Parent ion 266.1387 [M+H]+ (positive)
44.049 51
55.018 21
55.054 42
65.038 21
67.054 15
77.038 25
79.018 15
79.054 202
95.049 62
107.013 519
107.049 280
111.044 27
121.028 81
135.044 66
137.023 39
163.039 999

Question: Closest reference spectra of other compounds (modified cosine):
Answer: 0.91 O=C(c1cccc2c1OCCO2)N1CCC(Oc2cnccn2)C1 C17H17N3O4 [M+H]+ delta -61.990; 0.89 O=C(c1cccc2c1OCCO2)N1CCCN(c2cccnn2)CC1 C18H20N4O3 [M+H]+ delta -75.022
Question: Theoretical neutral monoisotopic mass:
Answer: 265.1314
Question: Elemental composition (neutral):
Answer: C14H19NO4
Question: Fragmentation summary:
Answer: 163.039 C9H7O3+; 121.028 C7H5O2+; 107.049 C7H7O+; 107.013 C6H3O2+; 79.054 C6H7+
Question: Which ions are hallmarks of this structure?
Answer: 77.038 = phenyl
Question: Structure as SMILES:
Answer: c1ccc2c(c1C(=O)N(C)CCC(C)O)OCCO2
Question: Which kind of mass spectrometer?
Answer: Orbitrap ID-X
Question: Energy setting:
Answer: NCE 60%
